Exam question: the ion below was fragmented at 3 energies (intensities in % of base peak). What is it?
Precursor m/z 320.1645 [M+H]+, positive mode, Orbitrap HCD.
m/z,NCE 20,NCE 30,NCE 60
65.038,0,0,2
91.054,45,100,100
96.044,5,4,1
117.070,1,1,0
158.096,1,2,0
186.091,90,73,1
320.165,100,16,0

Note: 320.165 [C21H22NO2+] is the top peak at low CE, replaced by 91.054 [C7H7+] once the energy is high.
fragments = 186.091 C12H12NO+; 91.054 C7H7+
formula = C21H21NO2
smiles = c1ccccc1CN1C2CC(c3cccc(OC)c3)C1C=CC2=O
name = 8-benzyl-6-(3-methoxyphenyl)-8-azabicyclo[3.2.1]oct-3-en-2-one
